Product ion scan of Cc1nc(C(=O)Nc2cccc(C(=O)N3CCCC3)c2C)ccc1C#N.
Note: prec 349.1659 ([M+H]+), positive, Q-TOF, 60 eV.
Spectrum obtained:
90.0345; 50
104.0501; 12
117.0454; 100
160.0401; 11
205.0769; 7
207.0825; 7
232.0879; 13
250.0983; 7
